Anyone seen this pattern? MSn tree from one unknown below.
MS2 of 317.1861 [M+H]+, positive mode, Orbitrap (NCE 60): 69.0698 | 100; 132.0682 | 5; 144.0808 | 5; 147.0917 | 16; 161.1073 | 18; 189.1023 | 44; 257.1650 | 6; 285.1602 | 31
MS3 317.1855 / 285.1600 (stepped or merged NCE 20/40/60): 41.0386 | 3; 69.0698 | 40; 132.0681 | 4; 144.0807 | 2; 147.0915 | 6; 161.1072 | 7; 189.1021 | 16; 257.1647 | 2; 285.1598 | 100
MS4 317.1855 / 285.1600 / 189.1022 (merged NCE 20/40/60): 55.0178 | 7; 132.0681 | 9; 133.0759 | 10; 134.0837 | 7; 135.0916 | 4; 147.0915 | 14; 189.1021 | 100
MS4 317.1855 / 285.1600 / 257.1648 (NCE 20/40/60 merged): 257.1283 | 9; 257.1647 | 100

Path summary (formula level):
C18H25N2O3+, minus CH4O gives C17H21N2O2+, minus C6H8O gives C11H13N2O+
C18H25N2O3+, minus CH4O gives C17H21N2O2+, minus CO gives C16H21N2O+
Give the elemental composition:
C18H24N2O3
Name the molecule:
N-[1-(2-METHOXYETHYL)-2-OXO-1,2,3,4-TETRAHYDROQUINOLIN-6-YL]CYCLOPENTANECARBOXAMIDE
Deduced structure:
COCCN1C(=O)CCc2cc(NC(=O)C3CCCC3)ccc21
